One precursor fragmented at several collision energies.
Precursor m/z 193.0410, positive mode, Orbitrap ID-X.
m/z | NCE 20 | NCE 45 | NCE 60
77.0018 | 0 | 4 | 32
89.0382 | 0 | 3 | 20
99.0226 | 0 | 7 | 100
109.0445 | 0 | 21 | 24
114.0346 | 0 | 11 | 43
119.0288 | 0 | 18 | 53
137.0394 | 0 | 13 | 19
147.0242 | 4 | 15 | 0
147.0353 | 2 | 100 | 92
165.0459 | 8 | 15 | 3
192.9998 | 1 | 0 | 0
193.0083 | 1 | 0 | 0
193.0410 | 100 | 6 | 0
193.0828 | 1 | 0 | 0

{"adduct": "[M+H]+", "formula": "C9H5FN2O2", "smiles": "Fc1ccc2cc(C(=O)O)nnc2c1", "name": "7-fluorocinnoline-3-carboxylic acid"}
